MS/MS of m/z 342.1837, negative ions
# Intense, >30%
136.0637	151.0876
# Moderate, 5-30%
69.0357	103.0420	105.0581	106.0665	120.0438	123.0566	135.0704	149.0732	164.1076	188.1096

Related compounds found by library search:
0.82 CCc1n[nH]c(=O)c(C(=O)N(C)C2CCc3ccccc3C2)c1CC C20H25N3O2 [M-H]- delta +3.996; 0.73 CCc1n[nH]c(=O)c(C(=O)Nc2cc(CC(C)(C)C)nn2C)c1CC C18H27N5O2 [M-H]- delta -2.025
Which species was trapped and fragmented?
[M-H]-
Formulas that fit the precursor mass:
C19H25N3O3 (+4.0 ppm), C13H26N7O2P (+7.0 ppm), C16H26F5NO (-7.2 ppm); 39 CHNOPSFCl formulas within 10 ppm
Which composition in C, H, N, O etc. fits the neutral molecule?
C19H25N3O3
Peak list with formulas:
164.1076 C10H14NO-, 151.0876 C8H11N2O-, 136.0637 C7H8N2O-, 123.0566 C6H7N2O-, 105.0581 C7H7N-
To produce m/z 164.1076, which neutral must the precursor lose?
C9H10N2O2
Hydrogen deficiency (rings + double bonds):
9
Assigned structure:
c1(=O)[nH]nc(CC)c(CC)c1C(=O)Nc1cccc(COC(C)C)c1
MS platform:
Bruker timsTOF Pro 2
Collision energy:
60 eV
Collision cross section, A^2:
194.1
